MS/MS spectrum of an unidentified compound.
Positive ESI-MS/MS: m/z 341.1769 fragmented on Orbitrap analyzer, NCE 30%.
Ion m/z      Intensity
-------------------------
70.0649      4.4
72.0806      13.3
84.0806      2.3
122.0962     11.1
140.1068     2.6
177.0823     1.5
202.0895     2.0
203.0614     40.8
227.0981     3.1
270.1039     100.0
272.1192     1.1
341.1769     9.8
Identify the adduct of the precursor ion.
[M+H]+
Which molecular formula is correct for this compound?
C19H21FN4O
Structural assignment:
Cn1nc(-c2ccc(F)cc2)cc1C(=O)NCC#CCN1CCCC1
